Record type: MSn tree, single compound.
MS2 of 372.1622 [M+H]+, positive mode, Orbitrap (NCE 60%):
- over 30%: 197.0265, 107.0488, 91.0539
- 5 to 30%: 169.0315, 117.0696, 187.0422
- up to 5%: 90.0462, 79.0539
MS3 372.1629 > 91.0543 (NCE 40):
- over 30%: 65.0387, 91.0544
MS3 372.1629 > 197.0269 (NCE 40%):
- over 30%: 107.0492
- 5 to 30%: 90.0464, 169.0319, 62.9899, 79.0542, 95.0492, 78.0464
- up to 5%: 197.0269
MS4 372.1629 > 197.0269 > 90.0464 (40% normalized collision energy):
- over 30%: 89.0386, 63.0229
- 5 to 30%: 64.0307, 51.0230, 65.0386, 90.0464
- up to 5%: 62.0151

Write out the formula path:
C21H26NO3S+ -(C14H19NO3S)-> C7H7+
C21H26NO3S+ -(C12H17N)-> C9H9O3S+ -(C2H3O3S)-> C7H6+
1. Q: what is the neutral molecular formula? C21H25NO3S
2. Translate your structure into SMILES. Cc1ccc(S(C)(=O)=O)cc1C(=O)N1CCCCC1Cc1ccccc1
